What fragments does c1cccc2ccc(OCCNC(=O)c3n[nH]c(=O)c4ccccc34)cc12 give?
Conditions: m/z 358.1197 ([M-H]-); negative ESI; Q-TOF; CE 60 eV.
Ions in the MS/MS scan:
(184.051,3) | (170.035,4) | (156.033,3) | (145.041,54) | (143.050,100) | (117.046,2) | (115.055,15) | (102.034,3)
